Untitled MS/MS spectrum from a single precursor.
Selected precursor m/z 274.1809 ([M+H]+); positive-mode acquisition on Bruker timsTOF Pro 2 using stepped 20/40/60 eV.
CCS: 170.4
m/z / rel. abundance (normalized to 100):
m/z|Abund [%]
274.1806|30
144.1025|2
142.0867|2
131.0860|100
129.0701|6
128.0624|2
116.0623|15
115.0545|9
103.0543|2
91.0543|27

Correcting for [M+H]+, the parent compound comes out at 274.1809 - 1.0073 = 273.1736 Da.
Considering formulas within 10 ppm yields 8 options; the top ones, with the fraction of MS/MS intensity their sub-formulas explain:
C10H23N7S +0.2 ppm, 18%
C17H23NO2 +2.7 ppm, 100%
C10H20FN7O +8.4 ppm, 27%
Top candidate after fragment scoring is C17H23NO2 at +2.7 ppm with RDBE 7.
Consistent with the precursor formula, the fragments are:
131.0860 C10H11+, loss of C7H13NO2
129.0701 C10H9+, loss of C7H15NO2
116.0623 C9H8+, loss of C8H16NO2
115.0545 C9H7+, loss of C8H17NO2
91.0543 C7H7+, loss of C10H17NO2; benzyl/tropylium
Fragmentation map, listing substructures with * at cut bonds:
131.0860 *Cc1ccc2c(c1)CCC2
129.0701 *Cc1ccc2c(c1)CCC2
116.0623 *c1ccc2c(c1)CCC2
115.0545 *c1ccc2c(c1)CCC2
Spectrum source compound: CC1(C(=O)O)CCN(Cc2ccc3c(c2)CCC3)CC1, C17H23NO2.
